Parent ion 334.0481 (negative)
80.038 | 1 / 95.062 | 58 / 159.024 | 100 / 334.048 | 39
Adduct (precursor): [M-H]-. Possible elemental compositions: C12H12F3N3O3S (+0.7 ppm), C11H14ClF4NO4 (+1.9 ppm), C17H9F4NO2 (-4.7 ppm), C18H10FN3OS (+7.5 ppm), C8H8F3N9OS (+8.7 ppm); 95 CHNOPSFCl formulas within 10 ppm. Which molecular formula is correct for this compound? C12H12F3N3O3S. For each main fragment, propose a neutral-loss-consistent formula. 159.024 C5H7N2O2S-, 95.062 C5H7N2-. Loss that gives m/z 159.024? C7H4F3NO. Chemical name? 1-ethyl-N-[2-hydroxy-5-(trifluoromethyl)phenyl]-1H-pyrazole-4-sulfonamide. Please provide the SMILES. CCn1cc(S(=O)(=O)Nc2cc(C(F)(F)F)ccc2O)cn1. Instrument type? Bruker timsTOF Pro 2. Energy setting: stepped 20/40/60 eV. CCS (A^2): 164.0.
